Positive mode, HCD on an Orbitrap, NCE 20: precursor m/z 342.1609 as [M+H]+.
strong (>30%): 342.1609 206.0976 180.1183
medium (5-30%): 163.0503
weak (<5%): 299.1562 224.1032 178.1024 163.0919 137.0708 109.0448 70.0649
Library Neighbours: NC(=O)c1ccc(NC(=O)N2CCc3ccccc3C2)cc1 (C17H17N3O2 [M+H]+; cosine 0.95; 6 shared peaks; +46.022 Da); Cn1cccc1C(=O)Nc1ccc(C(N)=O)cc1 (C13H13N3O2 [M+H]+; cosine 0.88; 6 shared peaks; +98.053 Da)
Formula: C19H20FN3O2
Smiles: NC(=O)c1ccc(NC(=O)N2CCCC2Cc2ccc(F)cc2)cc1
